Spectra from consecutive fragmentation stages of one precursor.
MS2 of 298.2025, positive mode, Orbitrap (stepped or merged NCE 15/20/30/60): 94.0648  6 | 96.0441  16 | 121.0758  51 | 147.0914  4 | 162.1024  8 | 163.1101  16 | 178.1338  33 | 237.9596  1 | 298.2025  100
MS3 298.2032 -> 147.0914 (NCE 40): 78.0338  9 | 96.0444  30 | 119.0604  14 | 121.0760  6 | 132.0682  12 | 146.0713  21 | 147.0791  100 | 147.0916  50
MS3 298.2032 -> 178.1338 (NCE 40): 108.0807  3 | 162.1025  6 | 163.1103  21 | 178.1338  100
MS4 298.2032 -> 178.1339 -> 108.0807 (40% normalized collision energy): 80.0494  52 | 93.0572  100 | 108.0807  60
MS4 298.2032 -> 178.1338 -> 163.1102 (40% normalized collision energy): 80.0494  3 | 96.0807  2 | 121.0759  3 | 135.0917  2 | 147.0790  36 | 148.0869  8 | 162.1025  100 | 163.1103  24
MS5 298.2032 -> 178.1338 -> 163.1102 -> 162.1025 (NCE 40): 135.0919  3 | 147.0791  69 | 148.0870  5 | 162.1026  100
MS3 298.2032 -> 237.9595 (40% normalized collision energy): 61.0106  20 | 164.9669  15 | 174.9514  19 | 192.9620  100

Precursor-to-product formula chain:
C17H24N5+ -(C8H13N3)-> C9H11N2+
C17H24N5+ -(C7H8N2)-> C10H16N3+ -(CH3)-> C9H13N3+ -(H)-> C9H12N3+
ADDUCT	[M+H]+
FORMULA	C17H23N5
SMILES	CCc1cc(CC)nc(N2CCN(c3ccccn3)CC2)n1
